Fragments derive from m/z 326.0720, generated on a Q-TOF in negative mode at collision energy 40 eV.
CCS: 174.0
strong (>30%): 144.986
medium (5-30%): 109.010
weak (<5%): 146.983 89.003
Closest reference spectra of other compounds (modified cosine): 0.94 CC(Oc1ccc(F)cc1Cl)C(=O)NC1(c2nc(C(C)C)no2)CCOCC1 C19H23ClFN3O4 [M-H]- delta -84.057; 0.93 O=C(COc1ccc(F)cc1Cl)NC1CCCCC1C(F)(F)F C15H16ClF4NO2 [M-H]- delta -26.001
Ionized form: [M-H]-
What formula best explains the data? C14H15ClFN3O3
Which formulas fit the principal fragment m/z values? 144.986 C6H3ClFO-; 109.010 C6H2FO-
Which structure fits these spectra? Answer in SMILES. C(C)(NC(=O)C(C)Oc1ccc(F)cc1Cl)c1nc(C)no1
